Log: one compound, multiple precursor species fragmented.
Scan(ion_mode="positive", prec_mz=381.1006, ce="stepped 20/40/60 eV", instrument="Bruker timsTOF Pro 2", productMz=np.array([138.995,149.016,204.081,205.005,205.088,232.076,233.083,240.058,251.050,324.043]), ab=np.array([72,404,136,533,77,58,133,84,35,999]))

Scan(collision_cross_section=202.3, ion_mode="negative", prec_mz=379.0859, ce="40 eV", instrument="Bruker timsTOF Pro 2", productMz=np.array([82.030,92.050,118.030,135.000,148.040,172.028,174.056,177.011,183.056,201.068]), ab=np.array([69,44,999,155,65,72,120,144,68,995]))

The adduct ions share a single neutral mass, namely 380.0933 from 381.1006 as [M+H]+; 380.0932 from 379.0859 as [M-H]-.
FORMULA	C21H17ClN2O3
FRAGMENTS	from the [M-H]- precursor, 201.068 C11H9N2O2-, 177.011 C10H6ClO-, 174.056 C10H8NO2-, 172.028 C9H4N2O2-, 118.030 C7H4NO-
SMILES	O=C(NC1CC1)c1cccc(NC(=O)c2ccc(-c3ccccc3Cl)o2)c1
